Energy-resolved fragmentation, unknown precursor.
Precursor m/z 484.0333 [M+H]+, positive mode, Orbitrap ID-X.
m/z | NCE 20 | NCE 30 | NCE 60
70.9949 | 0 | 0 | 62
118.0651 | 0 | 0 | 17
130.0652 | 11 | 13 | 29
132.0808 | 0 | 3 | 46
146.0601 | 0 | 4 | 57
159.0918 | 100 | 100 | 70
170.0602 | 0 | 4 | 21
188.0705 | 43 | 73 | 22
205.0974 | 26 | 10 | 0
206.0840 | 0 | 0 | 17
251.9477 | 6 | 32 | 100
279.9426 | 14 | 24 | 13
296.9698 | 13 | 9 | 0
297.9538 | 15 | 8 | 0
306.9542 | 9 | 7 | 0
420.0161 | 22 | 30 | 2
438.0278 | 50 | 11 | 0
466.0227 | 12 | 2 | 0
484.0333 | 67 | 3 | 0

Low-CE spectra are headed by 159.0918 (C10H11N2+); high-CE spectra are headed by 251.9477 (C10H7BrNS+).
- Major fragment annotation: 466.0227 C22H17BrN3O2S+; 438.0278 C21H17BrN3OS+; 420.0161 C21H15BrN3S+; 296.9698 C11H10BrN2OS+; 279.9426 C11H7BrNOS+; 251.9477 C10H7BrNS+; 205.0974 C11H13N2O2+; 188.0705 C11H10NO2+
- What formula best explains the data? C22H18BrN3O3S
- Which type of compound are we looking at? Carboxylic acids and derivatives
- Structure, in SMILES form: O=C(Cc1csc(-c2cccc(Br)c2)n1)NC(Cc1c[nH]c2ccccc12)C(=O)O
